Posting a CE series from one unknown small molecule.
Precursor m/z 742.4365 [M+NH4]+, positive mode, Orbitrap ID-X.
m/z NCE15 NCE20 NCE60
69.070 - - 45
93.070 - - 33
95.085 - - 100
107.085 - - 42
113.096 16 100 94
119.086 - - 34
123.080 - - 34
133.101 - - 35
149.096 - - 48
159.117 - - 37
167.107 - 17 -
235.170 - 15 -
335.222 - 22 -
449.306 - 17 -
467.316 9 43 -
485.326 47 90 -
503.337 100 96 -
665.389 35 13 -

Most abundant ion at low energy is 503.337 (C30H47O6+); at high energy it is 95.085 (C7H11+).
Q: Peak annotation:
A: 665.389 C36H57O11+; 503.337 C30H47O6+; 485.326 C30H45O5+; 467.316 C30H43O4+; 449.306 C30H41O3+; 335.222 C20H31O4+; 235.170 C15H23O2+; 167.107 C10H15O2+
Q: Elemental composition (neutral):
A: C38H60O13
Q: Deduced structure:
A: CC(=O)OC(C)(C)CCC(=O)C(C)(O)C1C(O)CC2(C)C3CC=C4C(CC(O)C(OC5OC(CO)C(O)C(O)C5O)C4(C)C)C3(C)C(=O)CC12C
